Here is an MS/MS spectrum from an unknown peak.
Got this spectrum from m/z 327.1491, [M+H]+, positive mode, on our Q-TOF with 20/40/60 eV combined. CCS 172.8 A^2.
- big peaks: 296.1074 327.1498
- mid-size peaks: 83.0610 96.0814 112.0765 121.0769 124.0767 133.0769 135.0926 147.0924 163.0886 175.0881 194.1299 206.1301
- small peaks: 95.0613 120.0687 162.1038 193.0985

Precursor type [M+H]+; M(neutral) = 327.1491 - 1.0073 = 326.1418 Da.
Of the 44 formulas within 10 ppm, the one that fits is C14H22N4O3S (+1.7 ppm, RDBE 6).
Working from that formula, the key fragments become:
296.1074 C13H18N3O3S+, loss of methylamine (CH5N)
194.1299 C10H16N3O+, loss of C4H7NO2S
163.0886 C6H15N2OS+, loss of C8H8N2O2
133.0769 C8H9N2+, loss of C6H14N2O3S
124.0767 C7H10NO+, loss of C7H13N3O2S
The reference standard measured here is N-{[(2S,3R)-1-methyl-2-(1-methyl-1H-imidazol-2-yl)-6-oxopiperidin-3-yl]methyl}cyclopropanesulfonamide, C14H22N4O3S, CN1C(=O)CCC(CNS(=O)(=O)C2CC2)C1c1nccn1C.
